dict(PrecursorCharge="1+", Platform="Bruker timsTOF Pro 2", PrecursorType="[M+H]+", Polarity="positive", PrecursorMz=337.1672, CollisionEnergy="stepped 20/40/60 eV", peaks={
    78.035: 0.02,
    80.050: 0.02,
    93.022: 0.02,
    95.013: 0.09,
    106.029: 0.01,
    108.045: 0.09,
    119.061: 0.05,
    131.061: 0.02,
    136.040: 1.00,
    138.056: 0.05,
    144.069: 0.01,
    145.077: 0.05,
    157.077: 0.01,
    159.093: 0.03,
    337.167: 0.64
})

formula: C19H20N4O2
smiles: COc1ccc(C(=O)N2CCC(c3c[nH]c4ncccc34)CC2)cn1
